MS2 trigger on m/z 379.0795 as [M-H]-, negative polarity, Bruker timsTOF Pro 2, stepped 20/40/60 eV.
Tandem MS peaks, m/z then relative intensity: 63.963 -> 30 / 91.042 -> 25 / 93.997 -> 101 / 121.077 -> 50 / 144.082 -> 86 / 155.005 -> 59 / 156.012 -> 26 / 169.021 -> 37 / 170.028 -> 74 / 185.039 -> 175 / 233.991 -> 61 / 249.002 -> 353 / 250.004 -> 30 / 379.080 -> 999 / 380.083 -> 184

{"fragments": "233.991 C7H8NO4S2-; 170.028 C7H8NO2S-; 169.021 C7H7NO2S-; 155.005 C6H5NO2S-; 144.082 C10H10N-; 93.997 CH4NO2S-; 63.963 O2S-", "formula": "C17H20N2O4S2", "rdbe": "9", "smiles": "CNS(=O)(=O)c1cccc(S(=O)(=O)NC2CCc3cc(C)ccc32)c1"}
